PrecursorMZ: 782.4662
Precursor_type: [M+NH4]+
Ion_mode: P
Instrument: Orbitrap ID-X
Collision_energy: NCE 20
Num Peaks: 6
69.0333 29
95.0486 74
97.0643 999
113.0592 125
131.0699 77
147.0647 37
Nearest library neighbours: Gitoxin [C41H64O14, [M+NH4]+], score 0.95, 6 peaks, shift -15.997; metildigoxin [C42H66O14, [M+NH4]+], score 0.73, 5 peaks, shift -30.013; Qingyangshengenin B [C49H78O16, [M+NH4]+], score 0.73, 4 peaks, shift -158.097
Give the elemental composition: C41H64O13
To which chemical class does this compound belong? Steroid lactones
Enter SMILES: C12CCC3C(CCC4(C)C(C5=CC(=O)OC5)CCC34O)C1(C)CCC(OC1CC(O)C(OC3CC(O)C(OC4CC(O)C(O)C(C)O4)C(C)O3)C(C)O1)C2
Which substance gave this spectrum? digitoxin
